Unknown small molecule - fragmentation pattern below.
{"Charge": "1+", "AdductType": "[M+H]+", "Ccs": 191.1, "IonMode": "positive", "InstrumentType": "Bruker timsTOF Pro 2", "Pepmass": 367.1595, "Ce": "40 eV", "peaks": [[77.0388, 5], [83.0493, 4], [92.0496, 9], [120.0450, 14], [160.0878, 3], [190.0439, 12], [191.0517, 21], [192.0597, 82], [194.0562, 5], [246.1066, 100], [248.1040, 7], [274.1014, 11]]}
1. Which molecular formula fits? C20H22N4OS
2. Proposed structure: C(C)(C)C(Sc1nnc(C)n1-c1ccccc1)C(=O)Nc1ccccc1
3. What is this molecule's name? 3-methyl-2-[(5-methyl-4-phenyl-4H-1,2,4-triazol-3-yl)sulfanyl]-N-phenylbutanamide
